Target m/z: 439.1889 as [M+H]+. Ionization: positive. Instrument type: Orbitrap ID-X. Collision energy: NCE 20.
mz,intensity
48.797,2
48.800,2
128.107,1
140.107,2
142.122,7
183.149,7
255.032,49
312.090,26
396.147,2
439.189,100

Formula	C24H27ClN4O2
Groups	amide, tertiary amine, benzene ring, imidazole, aryl chloride
Smiles	O=C(c1ccc2ncn(-c3ccc(Cl)cc3)c2c1)N1CCCN(CC2CCCO2)CC1
